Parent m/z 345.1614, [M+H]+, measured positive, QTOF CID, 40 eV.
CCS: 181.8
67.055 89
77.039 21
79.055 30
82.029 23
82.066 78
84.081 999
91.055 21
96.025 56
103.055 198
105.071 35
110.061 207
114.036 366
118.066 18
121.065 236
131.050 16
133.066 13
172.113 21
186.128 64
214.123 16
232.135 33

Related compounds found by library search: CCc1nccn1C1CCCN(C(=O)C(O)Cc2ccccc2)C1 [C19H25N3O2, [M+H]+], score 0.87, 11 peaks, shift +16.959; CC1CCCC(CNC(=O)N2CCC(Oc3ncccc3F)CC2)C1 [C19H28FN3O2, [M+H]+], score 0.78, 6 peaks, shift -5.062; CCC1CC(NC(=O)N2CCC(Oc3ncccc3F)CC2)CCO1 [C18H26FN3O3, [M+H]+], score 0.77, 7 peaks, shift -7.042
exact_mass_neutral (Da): 344.1536
Based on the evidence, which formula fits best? C19H21FN2O3
Functional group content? amide, alcohol, benzene ring, pyridine, piperidine, aryl fluoride
What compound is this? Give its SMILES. O=C(C(O)Cc1ccccc1)N1CCC(Oc2ncccc2F)CC1
